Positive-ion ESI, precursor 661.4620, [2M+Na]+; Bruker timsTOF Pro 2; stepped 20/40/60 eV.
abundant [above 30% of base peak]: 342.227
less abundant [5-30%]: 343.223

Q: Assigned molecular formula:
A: C17H29N5O
